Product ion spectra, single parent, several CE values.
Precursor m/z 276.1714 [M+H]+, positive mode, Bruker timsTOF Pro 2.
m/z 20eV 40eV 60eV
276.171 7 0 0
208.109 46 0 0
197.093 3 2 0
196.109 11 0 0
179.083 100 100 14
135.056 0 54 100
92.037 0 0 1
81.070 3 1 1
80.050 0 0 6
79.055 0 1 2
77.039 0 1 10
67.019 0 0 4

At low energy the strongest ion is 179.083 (C9H11N2O2+), but at high energy 135.056 (C7H7N2O+) outgrows it.
1. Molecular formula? C15H21N3O2
2. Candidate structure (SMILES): CC1=CCN(C(=O)c2n[nH]c3c2CC(C)OC3C)CC1
